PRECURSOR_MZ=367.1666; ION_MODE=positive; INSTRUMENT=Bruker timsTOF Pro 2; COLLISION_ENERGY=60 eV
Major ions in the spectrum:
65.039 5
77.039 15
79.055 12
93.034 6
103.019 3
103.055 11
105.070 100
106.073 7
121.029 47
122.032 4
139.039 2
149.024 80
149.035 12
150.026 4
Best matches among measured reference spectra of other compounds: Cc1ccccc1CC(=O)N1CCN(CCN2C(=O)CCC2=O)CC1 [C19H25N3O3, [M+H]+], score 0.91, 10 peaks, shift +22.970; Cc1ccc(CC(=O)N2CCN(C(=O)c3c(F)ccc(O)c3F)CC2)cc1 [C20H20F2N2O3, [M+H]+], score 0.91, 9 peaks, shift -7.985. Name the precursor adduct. [M+H]+. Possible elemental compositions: C11H26ClF3N6S (+3.5 ppm), C21H22N2O4 (+3.7 ppm), C17H28ClFO5 (-4.4 ppm), C21H25ClF2O (+8.5 ppm), C19H22N6S (-9.1 ppm); 81 CHNOPSFCl formulas within 10 ppm. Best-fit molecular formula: C21H22N2O4. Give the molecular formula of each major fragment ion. 149.024 C8H5O3+, 121.029 C7H5O2+, 105.070 C8H9+. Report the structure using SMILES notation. Cc1ccccc1CC(=O)N1CCN(C(=O)c2ccc(C(=O)O)cc2)CC1. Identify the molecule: 4-{4-[2-(2-methylphenyl)acetyl]piperazine-1-carbonyl}benzoic acid.
